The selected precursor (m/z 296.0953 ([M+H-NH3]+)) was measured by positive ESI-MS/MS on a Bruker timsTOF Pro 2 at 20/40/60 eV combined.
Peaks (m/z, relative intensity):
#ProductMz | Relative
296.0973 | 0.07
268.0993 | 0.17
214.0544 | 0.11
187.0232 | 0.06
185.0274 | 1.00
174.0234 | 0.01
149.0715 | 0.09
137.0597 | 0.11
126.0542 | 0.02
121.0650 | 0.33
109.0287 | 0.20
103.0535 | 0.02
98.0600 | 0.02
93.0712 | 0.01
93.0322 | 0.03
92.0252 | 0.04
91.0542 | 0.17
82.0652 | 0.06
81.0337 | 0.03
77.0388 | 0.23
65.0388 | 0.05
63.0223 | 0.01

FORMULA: C14H20N2O4S
SMILES: C1CC(C(N)=O)CCN1S(=O)(=O)c1ccc(OCC)cc1
